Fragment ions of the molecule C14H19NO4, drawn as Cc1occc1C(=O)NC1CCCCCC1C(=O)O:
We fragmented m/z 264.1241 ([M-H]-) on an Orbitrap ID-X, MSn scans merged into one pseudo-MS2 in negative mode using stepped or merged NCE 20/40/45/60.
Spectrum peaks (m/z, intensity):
    264.123 100.0 "C14H18NO4-"
    41.998 59.5 "CNO-"
    124.040 27.9 "C6H6NO2-"
    81.034 4.2 "C5H5O-"
    63.024 3.8 "C5H3-"
    156.102 2.4 "C8H14NO2-"
